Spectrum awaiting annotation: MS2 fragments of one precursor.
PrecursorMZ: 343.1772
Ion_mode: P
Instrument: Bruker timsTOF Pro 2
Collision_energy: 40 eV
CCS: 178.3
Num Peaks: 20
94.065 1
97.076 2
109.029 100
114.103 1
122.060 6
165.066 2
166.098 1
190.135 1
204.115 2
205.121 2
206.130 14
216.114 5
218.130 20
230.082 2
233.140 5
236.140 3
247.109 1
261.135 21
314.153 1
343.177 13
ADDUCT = [M+H]+
NEUTRAL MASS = 342.1692
PRECURSOR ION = C18H23N4O3+
FRAGMENTS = 261.135 C13H17N4O2+, 218.130 C12H16N3O+, 206.130 C11H16N3O+, 122.060 C7H8NO+, 109.029 C6H5O2+
FORMULA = C18H22N4O3
GROUPS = amide, phenol, aniline nitrogen, pyrrolidine, furan, pyrimidine
SMILES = Cc1ccoc1C(=O)N1CCC(c2cc(O)nc(N3CCCC3)n2)C1
